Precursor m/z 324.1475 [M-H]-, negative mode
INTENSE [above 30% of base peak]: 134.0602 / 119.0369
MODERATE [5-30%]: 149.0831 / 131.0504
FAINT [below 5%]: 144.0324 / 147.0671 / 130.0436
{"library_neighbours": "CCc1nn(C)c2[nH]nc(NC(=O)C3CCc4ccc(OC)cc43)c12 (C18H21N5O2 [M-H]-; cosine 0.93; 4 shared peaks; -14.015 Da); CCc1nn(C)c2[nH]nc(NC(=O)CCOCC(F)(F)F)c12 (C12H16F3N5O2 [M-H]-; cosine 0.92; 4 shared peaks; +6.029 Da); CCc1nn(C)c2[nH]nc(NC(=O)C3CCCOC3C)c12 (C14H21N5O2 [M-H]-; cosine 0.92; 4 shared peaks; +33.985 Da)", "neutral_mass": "325.1539", "formula": "C17H19N5O2", "fragments": "149.0831 C7H9N4-, 134.0602 C8H8NO-, 131.0504 C9H7O-, 119.0369 C5H3N4-", "smiles": "CCc1nn(C)c2n[nH]c(NC(=O)C3CCc4cccc(O)c43)c12", "instrument": "Bruker timsTOF Pro 2", "collision_energy": "60 eV", "ccs": "182.9"}
